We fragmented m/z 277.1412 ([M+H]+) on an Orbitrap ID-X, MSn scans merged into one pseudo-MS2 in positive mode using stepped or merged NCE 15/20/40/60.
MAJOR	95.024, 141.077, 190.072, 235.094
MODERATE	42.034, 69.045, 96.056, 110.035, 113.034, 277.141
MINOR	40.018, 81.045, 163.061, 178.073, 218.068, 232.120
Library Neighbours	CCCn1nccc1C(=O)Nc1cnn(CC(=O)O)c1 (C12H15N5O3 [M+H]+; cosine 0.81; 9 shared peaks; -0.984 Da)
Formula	C12H16N6O2
Fragments	235.094 C9H11N6O2+; 141.077 C5H9N4O+; 95.024 C4H3N2O+
Smiles	C(C(N)=O)n1cc(NC(=O)c2ccnn2C(C)C)cn1
